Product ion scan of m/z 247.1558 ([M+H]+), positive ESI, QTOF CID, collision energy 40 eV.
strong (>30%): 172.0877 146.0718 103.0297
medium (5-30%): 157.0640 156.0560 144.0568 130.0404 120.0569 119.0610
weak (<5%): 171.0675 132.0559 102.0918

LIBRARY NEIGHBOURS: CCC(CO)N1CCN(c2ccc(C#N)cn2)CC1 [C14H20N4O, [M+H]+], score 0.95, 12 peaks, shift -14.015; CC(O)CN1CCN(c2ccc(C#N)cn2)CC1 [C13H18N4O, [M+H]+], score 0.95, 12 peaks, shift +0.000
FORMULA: C13H18N4O
SMILES: COCCN1CCN(c2ccc(C#N)cn2)CC1
